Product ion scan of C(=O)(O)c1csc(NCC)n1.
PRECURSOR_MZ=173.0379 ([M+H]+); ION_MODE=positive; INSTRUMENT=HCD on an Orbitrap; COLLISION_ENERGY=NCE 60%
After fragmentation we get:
intense (>30%)	44.049 / 44.979 / 56.049 / 56.979 / 71.990 / 83.990
moderate (5-30%)	55.029 / 67.029 / 93.044 / 127.032 / 173.038
faint (<5%)	59.990 / 61.010 / 66.034 / 83.060 / 84.974 / 95.060 / 99.001
